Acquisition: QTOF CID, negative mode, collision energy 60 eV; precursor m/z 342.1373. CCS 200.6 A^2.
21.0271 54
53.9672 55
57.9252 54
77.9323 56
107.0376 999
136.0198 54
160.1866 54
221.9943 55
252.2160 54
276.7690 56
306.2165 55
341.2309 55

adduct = [M-H]-
candidate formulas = C17H18FN5O2 (+0.4 ppm), C20H17N5O (+3.7 ppm), C11H25N3O7S (+9.5 ppm); 47 CHNOPSFCl formulas within 10 ppm
formula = C17H18FN5O2
rdbe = 11
smiles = Cc1nnc2n1CC(C(N)=O)N(C(=O)CC=Cc1ccc(F)cc1)C2
